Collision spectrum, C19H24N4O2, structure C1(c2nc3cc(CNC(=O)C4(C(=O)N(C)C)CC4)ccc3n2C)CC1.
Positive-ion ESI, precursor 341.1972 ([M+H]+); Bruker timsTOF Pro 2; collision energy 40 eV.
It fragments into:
228.1137 6
185.1080 100
184.0997 4
170.0842 8
